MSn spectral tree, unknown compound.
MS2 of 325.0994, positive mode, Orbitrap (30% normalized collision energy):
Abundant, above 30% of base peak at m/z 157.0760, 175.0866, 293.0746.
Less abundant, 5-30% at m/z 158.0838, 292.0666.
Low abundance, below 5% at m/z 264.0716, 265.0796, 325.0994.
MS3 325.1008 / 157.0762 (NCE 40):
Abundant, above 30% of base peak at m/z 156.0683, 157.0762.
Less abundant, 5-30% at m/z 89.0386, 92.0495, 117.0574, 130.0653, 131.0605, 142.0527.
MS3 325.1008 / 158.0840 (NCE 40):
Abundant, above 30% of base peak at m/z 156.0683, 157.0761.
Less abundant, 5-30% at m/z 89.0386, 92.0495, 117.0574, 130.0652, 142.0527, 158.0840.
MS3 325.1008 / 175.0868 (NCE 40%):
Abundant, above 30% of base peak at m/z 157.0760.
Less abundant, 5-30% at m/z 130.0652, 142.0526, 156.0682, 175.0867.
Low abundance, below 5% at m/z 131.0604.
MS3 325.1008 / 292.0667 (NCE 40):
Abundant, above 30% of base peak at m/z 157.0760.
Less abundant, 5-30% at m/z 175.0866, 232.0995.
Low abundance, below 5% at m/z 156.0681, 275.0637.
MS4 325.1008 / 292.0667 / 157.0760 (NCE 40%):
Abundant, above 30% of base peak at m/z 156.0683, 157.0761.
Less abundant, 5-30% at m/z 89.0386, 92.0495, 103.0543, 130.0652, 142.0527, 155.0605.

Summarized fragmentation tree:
C18H17N2O2S+, minus C8H8O2S gives C10H9N2+
C18H17N2O2S+, minus C8H7O2S gives C10H10N2+
C18H17N2O2S+, minus CH5O gives C17H12N2OS+, minus C7H3OS gives C10H9N2+
PRECURSOR_TYPE: [M+H]+. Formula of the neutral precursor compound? C18H16N2O2S. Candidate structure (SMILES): COC(=O)c1ccccc1SCc1nc2ccccc2nc1C.
